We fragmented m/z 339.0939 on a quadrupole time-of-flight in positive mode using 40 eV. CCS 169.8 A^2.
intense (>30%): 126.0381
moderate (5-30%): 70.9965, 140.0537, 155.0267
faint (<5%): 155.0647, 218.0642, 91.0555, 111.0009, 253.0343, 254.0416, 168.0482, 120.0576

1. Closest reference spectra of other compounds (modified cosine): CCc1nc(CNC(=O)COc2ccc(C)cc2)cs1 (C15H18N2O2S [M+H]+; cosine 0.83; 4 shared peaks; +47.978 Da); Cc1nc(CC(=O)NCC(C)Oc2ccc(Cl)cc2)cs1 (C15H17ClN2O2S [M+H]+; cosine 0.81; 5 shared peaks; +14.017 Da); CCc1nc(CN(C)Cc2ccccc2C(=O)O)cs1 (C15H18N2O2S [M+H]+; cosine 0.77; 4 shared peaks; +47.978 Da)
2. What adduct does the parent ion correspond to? [M+H]+
3. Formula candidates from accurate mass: C16H19ClN2O2S (+3.1 ppm), C9H18F3N2O6P (+3.4 ppm), C25H10N2 (+6.6 ppm), C13H15ClN6O3 (-8.3 ppm); 100 CHNOPSFCl formulas within 10 ppm
4. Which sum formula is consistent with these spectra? C16H19ClN2O2S
5. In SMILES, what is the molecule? CCc1nc(CN(C)C(=O)C(C)Oc2cccc(Cl)c2)cs1
